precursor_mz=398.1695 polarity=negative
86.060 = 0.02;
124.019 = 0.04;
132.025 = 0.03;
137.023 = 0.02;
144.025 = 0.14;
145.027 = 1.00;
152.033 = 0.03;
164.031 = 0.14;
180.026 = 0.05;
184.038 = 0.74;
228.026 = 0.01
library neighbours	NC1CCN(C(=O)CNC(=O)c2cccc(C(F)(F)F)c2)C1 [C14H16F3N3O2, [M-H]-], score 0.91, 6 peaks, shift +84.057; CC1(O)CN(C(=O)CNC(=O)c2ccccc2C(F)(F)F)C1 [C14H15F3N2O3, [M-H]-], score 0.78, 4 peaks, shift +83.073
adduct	[M-H]-
formula	C19H24F3N3O3
precursor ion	C19H23F3N3O3-
smiles	O=C(NCC(=O)N1CCC(CN2CCOCC2)C1)c1ccc(C(F)(F)F)cc1
instrument	Bruker timsTOF Pro 2
collision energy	60 eV
ccs	200.9
